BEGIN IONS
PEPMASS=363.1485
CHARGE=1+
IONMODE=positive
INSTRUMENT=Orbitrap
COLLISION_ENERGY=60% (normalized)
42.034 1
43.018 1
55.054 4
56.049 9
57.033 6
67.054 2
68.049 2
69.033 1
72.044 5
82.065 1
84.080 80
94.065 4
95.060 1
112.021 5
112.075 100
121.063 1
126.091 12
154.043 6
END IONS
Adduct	[M+H]+
Formula	C17H22N4O3S
Name	1-ACETYL-N-[5-(5-ETHYL-1,3,4-OXADIAZOL-2-YL)-2-METHYLTHIOPHEN-3-YL]PIPERIDINE-4-CARBOXAMIDE
Smiles	CCc1nnc(-c2cc(NC(=O)C3CCN(C(C)=O)CC3)c(C)s2)o1
